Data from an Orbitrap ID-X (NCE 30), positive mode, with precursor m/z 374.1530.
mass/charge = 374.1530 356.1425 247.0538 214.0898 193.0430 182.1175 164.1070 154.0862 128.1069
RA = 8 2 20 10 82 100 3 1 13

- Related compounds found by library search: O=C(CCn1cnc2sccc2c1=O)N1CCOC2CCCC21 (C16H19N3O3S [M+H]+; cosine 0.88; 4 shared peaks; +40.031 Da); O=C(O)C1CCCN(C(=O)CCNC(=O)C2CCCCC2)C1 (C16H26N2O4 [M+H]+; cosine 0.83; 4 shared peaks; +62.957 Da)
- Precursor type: [M+H]+
- Formula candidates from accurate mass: C19H23N3O3S (-0.8 ppm), C11H25ClFN7O2S (-1.5 ppm), C14H26F2NO6P (-2.3 ppm), C13H26Cl2FN5O2 (+2.6 ppm), C19H26ClF2NS (+3.9 ppm); 40 CHNOPSFCl formulas within 5 ppm
- What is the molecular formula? C19H23N3O3S
- Tentative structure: c1ccc2[nH]c(CSCCC(=O)N3C4CCC3CC(O)C4)nc(=O)c2c1
- What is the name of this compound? 2-{[(3-{3-hydroxy-8-azabicyclo[3.2.1]octan-8-yl}-3-oxopropyl)sulfanyl]methyl}-3,4-dihydroquinazolin-4-one
